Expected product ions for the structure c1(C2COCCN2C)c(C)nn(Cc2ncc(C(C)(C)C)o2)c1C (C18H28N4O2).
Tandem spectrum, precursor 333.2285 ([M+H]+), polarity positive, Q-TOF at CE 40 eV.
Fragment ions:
"m/z (Th)","RelativeIntensity","assignment"
"77.0390","23",""
"79.0546","65",""
"80.0500","30","C5H6N+"
"81.0575","62","C5H7N+"
"94.0660","147","C6H8N+"
"96.0813","999","C6H10N+"
"109.0766","39","C6H9N2+"
"123.0929","51","C7H11N2+"
"138.0921","433","C8H12NO+"
"164.1190","120","C9H14N3+"
"195.1393","60",""
"260.1766","74","C15H22N3O+"
"276.1711","30","C15H22N3O2+"
"333.2279","24","C18H29N4O2+"
